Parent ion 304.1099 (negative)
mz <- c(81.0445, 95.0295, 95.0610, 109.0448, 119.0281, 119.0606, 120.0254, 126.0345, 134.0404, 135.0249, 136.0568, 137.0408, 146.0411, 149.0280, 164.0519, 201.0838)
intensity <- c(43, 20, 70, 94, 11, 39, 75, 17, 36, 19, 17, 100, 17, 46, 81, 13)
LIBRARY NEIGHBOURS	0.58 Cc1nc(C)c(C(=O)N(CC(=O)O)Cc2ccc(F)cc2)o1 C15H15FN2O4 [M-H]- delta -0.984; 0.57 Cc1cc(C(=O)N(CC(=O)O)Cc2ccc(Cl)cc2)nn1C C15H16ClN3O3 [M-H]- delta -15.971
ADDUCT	[M-H]-
NEUTRAL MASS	305.1176
FORMULA	C15H16FN3O3
FRAGMENTS	164.0519 C9H7FNO-, 137.0408 C8H6FO-, 120.0254 C7H3FN-, 109.0448 C7H6F-, 95.0610 C5H7N2-
RDBE	9
NAME	2-[1-(1,3-dimethyl-1H-pyrazol-5-yl)-N-[(4-fluorophenyl)methyl]formamido]acetic acid
SMILES	Cc1cc(C(=O)N(CC(=O)O)Cc2ccc(F)cc2)n(C)n1
INSTRUMENT	Bruker timsTOF Pro 2
COLLISION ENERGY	40 eV
CCS	185.0
